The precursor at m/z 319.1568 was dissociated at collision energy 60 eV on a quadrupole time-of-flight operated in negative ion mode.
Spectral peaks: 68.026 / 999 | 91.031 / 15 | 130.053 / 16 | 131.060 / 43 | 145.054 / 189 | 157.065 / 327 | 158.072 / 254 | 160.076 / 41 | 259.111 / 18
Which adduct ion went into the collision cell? [M-H]-. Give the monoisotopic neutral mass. 320.1637. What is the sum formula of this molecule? C19H20N4O. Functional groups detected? amide; benzene ring. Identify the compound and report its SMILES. CCc1cccc(C)c1NC(=O)c1ccc(-n2cncn2)c(C)c1.
